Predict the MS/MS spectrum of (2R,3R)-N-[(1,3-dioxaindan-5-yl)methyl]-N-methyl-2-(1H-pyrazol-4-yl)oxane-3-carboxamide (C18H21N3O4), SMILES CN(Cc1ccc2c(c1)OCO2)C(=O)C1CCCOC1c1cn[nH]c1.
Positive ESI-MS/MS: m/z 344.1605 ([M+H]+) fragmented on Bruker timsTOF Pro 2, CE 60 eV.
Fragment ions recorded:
77.0389 (30%) = C6H5+; 79.0545 (9%) = C6H7+; 105.0340 (12%) = C7H5O+; 135.0447 (100%) = C8H7O2+
CCS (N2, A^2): 175.7
